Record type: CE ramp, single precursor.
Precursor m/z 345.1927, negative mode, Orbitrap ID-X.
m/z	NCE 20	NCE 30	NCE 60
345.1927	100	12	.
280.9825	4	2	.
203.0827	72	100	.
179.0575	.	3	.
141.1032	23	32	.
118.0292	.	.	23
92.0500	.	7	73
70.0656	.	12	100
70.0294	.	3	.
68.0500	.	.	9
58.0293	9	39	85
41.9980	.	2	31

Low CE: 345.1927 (C18H25N4O3-) most intense. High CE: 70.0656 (C4H8N-) most intense.
Precursor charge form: [M-H]-. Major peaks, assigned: 203.0827 C11H11N2O2-, 141.1032 C7H13N2O-, 118.0292 C7H4NO-, 92.0500 C6H6N-, 70.0656 C4H8N-, 58.0293 C2H4NO-, 41.9980 CNO-. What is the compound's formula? C18H26N4O3. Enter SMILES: CC(=O)N1CCCN(C(=O)Nc2ccc(C(=O)NC(C)C)cc2)CC1.
